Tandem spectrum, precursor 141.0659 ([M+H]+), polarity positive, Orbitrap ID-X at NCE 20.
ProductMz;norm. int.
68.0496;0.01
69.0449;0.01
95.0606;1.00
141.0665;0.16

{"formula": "C6H8N2O2", "fragments": "95.0606 C5H7N2+", "smiles": "CC(C(=O)O)n1cccn1"}
